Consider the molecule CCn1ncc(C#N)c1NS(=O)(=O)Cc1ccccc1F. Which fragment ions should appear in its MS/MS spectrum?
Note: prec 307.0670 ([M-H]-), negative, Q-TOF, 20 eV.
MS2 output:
(307.0676 100) (134.0600 81) (198.0220 17) (119.0369 11) (239.0933 2)
